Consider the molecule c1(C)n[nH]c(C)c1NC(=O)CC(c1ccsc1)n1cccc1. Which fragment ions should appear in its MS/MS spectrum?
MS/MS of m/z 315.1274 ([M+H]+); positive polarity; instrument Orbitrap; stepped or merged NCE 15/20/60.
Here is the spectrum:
315.127	95
248.085	605
206.075	193
162.037	110
138.066	601
137.006	161
111.026	999
110.071	403
